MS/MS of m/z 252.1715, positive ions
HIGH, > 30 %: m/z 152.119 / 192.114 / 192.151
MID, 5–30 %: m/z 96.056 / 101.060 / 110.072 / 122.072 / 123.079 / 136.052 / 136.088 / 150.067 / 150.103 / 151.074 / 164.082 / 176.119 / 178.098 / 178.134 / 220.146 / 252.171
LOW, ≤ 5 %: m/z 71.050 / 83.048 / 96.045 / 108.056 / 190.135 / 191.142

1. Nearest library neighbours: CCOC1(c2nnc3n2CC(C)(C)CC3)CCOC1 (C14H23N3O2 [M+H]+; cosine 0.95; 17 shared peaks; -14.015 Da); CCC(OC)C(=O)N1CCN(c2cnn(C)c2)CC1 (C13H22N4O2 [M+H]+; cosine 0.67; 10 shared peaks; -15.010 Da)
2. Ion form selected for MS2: [M+H]+
3. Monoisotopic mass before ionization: 251.1634
4. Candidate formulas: C10H22FN3O3 (-1.2 ppm), C11H26NO3P (-3.2 ppm), C13H21N3O2 (+3.4 ppm), C8H22ClN7 (+6.8 ppm); 5 CHNOPSFCl formulas within 10 ppm
5. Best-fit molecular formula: C13H21N3O2
6. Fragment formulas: 192.151 C11H18N3+, 192.114 C10H14N3O+, 152.119 C8H14N3+
7. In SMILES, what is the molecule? COC1(c2nnc3n2CC(C)(C)CC3)CCOC1
8. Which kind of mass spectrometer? Bruker timsTOF Pro 2
9. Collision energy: 40 eV
10. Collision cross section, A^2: 156.5
